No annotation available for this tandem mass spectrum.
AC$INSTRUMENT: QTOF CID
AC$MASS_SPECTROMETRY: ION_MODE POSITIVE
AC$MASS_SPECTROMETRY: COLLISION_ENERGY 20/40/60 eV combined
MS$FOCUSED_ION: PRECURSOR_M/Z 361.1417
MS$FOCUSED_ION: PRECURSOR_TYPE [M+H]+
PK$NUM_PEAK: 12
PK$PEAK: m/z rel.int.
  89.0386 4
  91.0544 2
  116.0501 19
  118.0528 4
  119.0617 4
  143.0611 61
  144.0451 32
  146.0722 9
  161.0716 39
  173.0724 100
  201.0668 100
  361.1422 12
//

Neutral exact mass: 360.1335
Which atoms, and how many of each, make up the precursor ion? C19H17N6O2+
Base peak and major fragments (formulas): 201.0668 C11H9N2O2+; 173.0724 C10H9N2O+; 161.0716 C9H9N2O+; 146.0722 C8H8N3+; 144.0451 C9H6NO+; 143.0611 C9H7N2+; 119.0617 C7H7N2+; 116.0501 C8H6N+
The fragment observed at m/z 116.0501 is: C8H6N+
What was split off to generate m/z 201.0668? C8H8N4
Determine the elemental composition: C19H16N6O2
How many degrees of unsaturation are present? 15
Substructure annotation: amide; benzene ring; pyrimidine
Give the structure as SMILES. c1cc(-n2cncn2)ccc1NC(=O)Cn1cnc2c(C)cccc2c1=O
